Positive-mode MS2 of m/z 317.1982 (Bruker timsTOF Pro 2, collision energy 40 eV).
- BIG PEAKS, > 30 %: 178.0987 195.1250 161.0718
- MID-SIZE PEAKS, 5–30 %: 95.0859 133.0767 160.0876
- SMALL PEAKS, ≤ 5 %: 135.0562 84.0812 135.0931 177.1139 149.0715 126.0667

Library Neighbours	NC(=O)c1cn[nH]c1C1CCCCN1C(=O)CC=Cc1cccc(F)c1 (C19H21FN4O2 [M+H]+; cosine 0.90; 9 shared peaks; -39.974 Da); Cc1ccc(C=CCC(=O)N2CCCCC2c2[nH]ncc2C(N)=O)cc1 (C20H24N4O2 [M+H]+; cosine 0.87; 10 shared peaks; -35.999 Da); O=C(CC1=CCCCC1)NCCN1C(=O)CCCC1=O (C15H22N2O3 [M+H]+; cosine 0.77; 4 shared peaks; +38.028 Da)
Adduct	[M+H]+
Formula	C17H24N4O2
Fragments	195.1250 C9H15N4O+, 178.0987 C9H12N3O+, 161.0718 C9H9N2O+, 133.0767 C8H9N2+, 95.0859 C7H11+
Smiles	c1n[nH]c(C2CCCCN2C(=O)CC2=CCCCC2)c1C(N)=O
